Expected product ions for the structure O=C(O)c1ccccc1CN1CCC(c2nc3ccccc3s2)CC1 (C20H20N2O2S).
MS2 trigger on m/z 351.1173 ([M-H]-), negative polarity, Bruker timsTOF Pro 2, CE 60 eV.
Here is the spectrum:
77.040 [10] (C6H5-)
116.051 [10] (C8H6N-)
123.014 [18]
124.022 [13]
134.007 [100] (C7H4NS-)
148.022 [67] (C8H6NS-)
188.056 [10]
215.066 [36] (C12H11N2S-)
CCS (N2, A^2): 194.9
